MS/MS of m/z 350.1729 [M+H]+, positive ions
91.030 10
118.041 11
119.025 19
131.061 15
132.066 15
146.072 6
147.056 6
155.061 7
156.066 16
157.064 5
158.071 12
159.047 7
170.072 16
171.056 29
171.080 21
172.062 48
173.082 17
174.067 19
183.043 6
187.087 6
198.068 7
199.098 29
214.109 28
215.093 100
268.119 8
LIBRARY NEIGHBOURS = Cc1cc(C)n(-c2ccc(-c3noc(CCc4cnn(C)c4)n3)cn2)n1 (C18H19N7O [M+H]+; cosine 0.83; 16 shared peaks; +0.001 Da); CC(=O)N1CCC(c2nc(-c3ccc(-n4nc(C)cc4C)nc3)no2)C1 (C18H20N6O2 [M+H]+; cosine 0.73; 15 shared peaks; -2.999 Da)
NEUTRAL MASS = 349.1651
FORMULA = C18H19N7O
FRAGMENTS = 214.109 C11H12N5+, 174.067 C9H8N3O+, 170.072 C10H8N3+
RDBE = 13
SMILES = c1(-c2noc(CCn3cc(C)cn3)n2)ccc(-n2nc(C)cc2C)nc1
INSTRUMENT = Bruker timsTOF Pro 2
COLLISION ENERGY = 60 eV
CCS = 192.2
